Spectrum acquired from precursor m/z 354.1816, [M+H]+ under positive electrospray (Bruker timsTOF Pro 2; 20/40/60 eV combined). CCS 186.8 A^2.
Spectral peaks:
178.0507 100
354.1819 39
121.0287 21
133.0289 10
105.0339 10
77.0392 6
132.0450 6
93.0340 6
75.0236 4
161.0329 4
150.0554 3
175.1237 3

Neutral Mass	353.1739
Precursor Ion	C20H24N3O3+
Fragments	178.0507 C9H8NO3+, 133.0289 C8H5O2+, 132.0450 C8H6NO+, 121.0287 C7H5O2+, 105.0339 C7H5O+, 93.0340 C6H5O+, 77.0392 C6H5+, 75.0236 C6H3+
Diagnostic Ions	105.0339 = benzoyl; 77.0392 = phenyl
Formula	C20H23N3O3
Rdbe	11
Groups	amide, aniline nitrogen, benzene ring, piperazine
Smiles	Cc1cccc(N2CCN(C(=O)c3cccc(OCC(N)=O)c3)CC2)c1
